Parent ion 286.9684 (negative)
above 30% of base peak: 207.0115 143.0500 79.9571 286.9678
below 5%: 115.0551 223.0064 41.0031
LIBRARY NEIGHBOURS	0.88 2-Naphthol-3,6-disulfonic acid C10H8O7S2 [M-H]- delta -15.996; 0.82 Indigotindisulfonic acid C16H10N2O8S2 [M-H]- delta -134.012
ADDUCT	[M-H]-
CANDIDATE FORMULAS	C11H7ClFO4P (+0.8 ppm), C13H5ClN2O2S (-1.2 ppm), C10H8O6S2 (-1.9 ppm), C10H3ClF2N2O4 (+2.6 ppm), C7H5F4N2O2PS (+3.9 ppm); 28 CHNOPSFCl formulas within 5 ppm
FORMULA	C10H8O6S2
FRAGMENTS	207.0115 C10H7O3S-, 79.9571 O3S-
NEUTRAL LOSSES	O3S (sulfur trioxide) to 207.0115
CLASS	Naphthalenes / Naphthalene sulfonic acids and derivatives
GROUPS	sulfonic acid; benzene ring
SMILES	O=S(=O)(O)c1cccc2c(S(=O)(=O)O)cccc12
NAME	1,5-NAPHTHALENEDISULFONIC ACID
INSTRUMENT	Orbitrap ID-X, MSn scans merged into one pseudo-MS2
COLLISION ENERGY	stepped or merged NCE 20/40/45/60
